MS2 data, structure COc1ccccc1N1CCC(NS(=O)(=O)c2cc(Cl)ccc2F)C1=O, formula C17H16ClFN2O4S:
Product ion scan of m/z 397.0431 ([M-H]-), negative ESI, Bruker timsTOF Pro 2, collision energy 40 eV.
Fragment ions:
- intense (30-100%): 128.9908 [C6H3ClF-] 213.9740 [C8H5ClNO2S-]
- moderate (5-30%): 111.0005 [C6H4Cl-] 150.0111 174.9622 192.9530 [C6H3ClFO2S-] 233.9801 [C8H6ClFNO2S-] 241.9688 [C9H5ClNO3S-]
